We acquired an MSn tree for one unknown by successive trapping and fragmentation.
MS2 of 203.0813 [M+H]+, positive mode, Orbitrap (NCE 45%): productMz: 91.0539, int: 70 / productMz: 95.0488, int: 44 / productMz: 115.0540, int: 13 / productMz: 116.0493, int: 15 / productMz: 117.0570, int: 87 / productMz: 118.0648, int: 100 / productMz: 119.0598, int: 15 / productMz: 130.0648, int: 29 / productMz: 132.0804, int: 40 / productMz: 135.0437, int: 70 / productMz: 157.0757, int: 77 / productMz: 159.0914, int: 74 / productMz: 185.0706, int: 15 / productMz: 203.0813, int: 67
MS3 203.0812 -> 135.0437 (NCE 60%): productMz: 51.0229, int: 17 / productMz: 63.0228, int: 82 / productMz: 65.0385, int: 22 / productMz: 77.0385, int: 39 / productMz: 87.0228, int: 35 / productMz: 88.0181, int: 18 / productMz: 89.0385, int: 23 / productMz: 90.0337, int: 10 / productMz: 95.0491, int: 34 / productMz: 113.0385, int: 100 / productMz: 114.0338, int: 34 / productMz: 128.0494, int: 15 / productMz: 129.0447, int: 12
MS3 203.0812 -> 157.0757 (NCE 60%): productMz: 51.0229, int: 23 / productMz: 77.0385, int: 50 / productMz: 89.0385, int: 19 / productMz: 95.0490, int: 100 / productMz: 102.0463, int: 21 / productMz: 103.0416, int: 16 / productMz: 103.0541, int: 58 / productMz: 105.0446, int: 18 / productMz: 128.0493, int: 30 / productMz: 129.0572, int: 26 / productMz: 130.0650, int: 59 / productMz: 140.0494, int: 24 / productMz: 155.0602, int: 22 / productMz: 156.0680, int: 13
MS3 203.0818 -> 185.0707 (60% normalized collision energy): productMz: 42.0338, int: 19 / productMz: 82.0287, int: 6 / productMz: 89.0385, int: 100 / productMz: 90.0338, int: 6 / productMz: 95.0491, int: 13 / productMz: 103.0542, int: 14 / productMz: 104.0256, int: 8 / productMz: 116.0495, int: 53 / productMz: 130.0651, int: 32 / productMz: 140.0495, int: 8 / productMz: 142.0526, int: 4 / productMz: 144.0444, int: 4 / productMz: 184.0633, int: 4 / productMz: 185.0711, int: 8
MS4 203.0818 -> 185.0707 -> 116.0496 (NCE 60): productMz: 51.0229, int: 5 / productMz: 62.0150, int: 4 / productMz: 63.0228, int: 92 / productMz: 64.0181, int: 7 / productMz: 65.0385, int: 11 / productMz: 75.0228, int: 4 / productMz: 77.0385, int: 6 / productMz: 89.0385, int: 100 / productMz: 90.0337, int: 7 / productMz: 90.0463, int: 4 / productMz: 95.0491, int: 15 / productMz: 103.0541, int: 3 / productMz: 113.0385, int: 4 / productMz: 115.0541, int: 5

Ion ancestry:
C11H11N2O2+ -(CH2O2)-> C10H9N2+
C11H11N2O2+ -(H2O)-> C11H9N2O+
1. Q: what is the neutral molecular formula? C11H10N2O2
2. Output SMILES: Cc1ccn(-c2ccccc2C(=O)O)n1
